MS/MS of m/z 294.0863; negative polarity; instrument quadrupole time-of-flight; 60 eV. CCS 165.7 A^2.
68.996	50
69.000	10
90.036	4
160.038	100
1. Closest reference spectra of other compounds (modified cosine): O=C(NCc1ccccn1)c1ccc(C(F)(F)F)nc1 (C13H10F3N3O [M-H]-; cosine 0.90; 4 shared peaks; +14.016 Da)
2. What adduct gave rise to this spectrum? [M-H]-
3. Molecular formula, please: C14H12F3N3O
4. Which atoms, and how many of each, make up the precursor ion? C14H11F3N3O-
5. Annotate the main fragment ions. 160.038 C7H5F3N-; 68.996 CF3-
6. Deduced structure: c1(CNC(=O)c2ccc(C(F)(F)F)nc2C)ccccn1
